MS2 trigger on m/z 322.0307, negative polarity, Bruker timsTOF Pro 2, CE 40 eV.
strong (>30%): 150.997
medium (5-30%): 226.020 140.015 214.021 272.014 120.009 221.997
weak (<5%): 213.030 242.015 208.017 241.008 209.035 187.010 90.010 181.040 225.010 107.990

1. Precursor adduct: [M-H]-
2. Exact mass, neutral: 323.0376
3. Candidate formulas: C13H10FN3O4S (+1.1 ppm), C8H13F4N3O2S2 (-1.7 ppm), C8H14ClN7OS2 (-3.1 ppm); 85 CHNOPSFCl formulas within 10 ppm
4. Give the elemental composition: C13H10FN3O4S
5. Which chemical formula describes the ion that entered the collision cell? C13H9FN3O4S-
6. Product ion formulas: 214.021 C11H6N2OS-; 150.997 C6H3N2OS-; 140.015 C6H3FNO2-
7. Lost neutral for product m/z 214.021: C2H3FNO3
8. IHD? 10
9. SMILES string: c12sc(NC(=O)c3ccc([N+](=O)[O-])cc3F)nc1CCOC2
